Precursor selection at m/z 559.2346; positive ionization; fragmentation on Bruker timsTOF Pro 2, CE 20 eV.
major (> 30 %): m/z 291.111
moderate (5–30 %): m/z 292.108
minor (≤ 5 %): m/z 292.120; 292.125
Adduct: [2M+Na]+
Neutral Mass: 268.1223
Formula: C13H17FN2O3
